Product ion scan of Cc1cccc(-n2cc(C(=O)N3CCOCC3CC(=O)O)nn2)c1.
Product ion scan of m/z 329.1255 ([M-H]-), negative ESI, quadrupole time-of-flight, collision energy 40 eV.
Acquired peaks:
144.067 (999, C6H10NO3-), 130.066 (738), 168.067 (686), 99.046 (287, C5H7O2-), 83.014 (246, C4H3O2-), 199.087 (183), 138.056 (145, C7H8NO2-), 106.066 (113)
CCS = 179.8
